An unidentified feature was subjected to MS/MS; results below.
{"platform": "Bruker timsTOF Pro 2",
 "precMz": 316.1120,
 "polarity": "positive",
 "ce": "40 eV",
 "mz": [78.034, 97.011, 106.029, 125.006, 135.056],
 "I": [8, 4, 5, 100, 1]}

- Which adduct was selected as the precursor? [M+H]+
- Top-ranked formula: C16H17N3O2S
- Report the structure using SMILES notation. Cc1ccsc1C(=O)NC1CCN(C(=O)c2ccccn2)C1
